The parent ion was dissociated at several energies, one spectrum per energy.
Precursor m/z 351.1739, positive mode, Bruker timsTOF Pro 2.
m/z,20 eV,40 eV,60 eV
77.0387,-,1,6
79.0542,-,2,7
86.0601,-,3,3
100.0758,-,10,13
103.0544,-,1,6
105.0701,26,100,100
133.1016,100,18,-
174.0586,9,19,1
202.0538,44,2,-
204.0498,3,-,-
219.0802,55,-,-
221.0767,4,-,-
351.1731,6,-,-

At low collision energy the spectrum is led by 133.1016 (C10H13+); at high energy, 105.0701 (C8H9+) takes over.
ADDUCT: [M+H]+
FORMULA: C18H26N2O3S
SMILES: CCC(NC(=O)CSCC(=O)N1CCOCC1)c1ccc(C)cc1
